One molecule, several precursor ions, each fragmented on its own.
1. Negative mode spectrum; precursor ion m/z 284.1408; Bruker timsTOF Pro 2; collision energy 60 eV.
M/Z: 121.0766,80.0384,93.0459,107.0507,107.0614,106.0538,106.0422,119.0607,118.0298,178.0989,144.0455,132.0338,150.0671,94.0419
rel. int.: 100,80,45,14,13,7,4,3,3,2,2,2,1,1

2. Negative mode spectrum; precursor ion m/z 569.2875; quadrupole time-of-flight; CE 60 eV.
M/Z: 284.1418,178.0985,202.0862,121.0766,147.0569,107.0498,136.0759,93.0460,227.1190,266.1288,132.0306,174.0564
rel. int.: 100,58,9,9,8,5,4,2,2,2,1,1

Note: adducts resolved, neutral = 285.1481 from 284.1408 as [M-H]-, 285.1474 from 569.2875 as [2M-H]-.
{"formula": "C16H19N3O2", "fragments": "from the [2M-H]- precursor, 284.1418 C16H18N3O2-, 202.0862 C12H12NO2-, 178.0985 C9H12N3O-, 147.0569 C8H7N2O-, 121.0766 C7H9N2-", "smiles": "C1(C(=O)N(C)Cc2cccc(O)c2)CCc2cncn2C1"}
